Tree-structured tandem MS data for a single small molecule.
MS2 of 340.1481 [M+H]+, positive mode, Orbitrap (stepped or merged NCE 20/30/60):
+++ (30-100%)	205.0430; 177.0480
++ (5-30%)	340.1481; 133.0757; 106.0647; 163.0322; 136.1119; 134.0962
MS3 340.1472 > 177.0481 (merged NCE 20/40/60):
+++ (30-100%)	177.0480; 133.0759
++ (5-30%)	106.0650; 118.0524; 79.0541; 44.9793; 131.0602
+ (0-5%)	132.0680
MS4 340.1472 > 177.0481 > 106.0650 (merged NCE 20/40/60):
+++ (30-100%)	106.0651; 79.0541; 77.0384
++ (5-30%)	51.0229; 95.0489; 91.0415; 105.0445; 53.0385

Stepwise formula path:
C19H22N3OS+ -(C10H13NO)-> C9H9N2S+ -(C2HNS)-> C7H8N+
{"formula": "C19H21N3OS", "smiles": "Cc1cccc2[nH]c(SCC(=O)N(c3ccccc3)C(C)C)nc12"}
